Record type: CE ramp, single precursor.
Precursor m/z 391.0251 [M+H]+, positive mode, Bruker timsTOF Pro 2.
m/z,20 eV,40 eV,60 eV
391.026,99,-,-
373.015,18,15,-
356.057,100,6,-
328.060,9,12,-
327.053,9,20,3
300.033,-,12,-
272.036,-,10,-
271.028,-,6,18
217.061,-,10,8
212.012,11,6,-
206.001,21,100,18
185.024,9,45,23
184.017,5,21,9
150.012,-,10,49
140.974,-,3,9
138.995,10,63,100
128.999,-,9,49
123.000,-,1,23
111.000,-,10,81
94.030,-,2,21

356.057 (C18H13ClN2O4+) is most intense at low collision energy but is overtaken by 138.995 (C7H4ClO+) at high collision energy.
State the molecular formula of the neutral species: C18H12Cl2N2O4. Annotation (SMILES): O=C(Nc1cc2c(cc1Cl)OCCO2)c1cc(-c2cccc(Cl)c2)on1.
